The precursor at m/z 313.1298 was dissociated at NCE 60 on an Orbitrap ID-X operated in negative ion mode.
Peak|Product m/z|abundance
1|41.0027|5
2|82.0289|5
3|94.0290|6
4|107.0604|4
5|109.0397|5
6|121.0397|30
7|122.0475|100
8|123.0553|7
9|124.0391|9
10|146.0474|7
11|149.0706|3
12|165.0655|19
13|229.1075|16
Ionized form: [M-H]-. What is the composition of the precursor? C16H17N4O3-. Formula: C16H18N4O3. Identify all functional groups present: amide, aniline nitrogen, benzene ring. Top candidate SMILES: CC(=O)Nc1ccc(Oc2ccc(NC(C)=O)c(N)c2)cc1N.
